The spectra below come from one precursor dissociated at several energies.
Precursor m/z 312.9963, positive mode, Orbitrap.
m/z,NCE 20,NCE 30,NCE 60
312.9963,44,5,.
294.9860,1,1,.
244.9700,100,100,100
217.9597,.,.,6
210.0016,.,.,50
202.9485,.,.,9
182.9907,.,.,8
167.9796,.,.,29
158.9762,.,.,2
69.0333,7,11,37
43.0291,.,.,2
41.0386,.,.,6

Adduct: [M+H]+
Fragments: 244.9700 C9H7Cl2N2S+, 69.0333 C4H5O+
Formula: C13H10Cl2N2OS
Smiles: O=C(Nc1nc(-c2ccc(Cl)c(Cl)c2)cs1)C1CC1
Name: N-[4-(3,4-dichlorophenyl)-1,3-thiazol-2-yl]cyclopropanecarboxamide
